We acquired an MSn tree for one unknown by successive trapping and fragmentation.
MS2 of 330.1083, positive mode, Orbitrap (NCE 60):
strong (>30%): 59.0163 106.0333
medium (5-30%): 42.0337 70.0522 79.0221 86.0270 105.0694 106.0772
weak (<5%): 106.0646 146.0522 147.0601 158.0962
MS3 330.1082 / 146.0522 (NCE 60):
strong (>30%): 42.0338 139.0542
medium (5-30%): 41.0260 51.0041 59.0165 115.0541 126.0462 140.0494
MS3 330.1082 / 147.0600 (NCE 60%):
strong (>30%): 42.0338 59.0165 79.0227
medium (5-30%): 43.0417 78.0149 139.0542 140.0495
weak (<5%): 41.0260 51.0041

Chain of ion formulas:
C14H18F2N3O2S+, minus C9H12O2S gives C5H6F2N3+
{"adduct": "[M+H]+", "formula": "C14H17F2N3O2S", "smiles": "Cc1cc(C)cc(C)c1S(=O)(=O)Nc1c(C(F)F)n[nH]c1C"}
